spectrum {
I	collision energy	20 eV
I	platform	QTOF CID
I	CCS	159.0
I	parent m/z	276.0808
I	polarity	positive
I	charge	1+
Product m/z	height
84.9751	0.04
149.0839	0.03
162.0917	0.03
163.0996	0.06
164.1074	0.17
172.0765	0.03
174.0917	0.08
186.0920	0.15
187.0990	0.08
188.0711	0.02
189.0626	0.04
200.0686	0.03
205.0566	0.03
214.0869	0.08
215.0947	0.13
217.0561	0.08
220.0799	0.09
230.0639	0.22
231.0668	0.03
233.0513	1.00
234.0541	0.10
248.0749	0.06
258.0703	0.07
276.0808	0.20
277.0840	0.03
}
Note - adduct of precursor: [M+H]+. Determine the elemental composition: C13H13N3O2S. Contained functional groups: amide, methoxy, benzene ring. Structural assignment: COc1ccc2c(c1NC(=O)c1csnn1)CCC2. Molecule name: N-(5-methoxy-2,3-dihydro-1H-inden-4-yl)-1,2,3-thiadiazole-4-carboxamide.
